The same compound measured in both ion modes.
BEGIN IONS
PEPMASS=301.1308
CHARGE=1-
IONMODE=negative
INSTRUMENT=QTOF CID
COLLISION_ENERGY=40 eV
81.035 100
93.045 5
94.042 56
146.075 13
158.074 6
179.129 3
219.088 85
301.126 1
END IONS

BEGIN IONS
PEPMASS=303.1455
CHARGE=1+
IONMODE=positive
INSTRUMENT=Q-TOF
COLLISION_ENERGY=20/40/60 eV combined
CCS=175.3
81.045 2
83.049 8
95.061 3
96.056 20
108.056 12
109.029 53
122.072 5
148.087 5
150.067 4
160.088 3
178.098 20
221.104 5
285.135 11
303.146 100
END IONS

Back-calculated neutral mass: 302.1381 from 301.1308 as [M-H]-; 302.1382 from 303.1455 as [M+H]+.
{"formula": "C15H18N4O3", "fragments": "from the [M-H]- precursor, 219.088 C10H11N4O2-; 158.074 C9H8N3-; 94.042 C4H4N3-; 93.045 C5H5N2-; 81.035 C5H5O-", "smiles": "Cc1ccoc1C(=O)NC1CCOCC1Nc1ccncn1", "name": "3-methyl-N-[(3S,4S)-3-[(pyrimidin-4-yl)amino]oxan-4-yl]furan-2-carboxamide"}
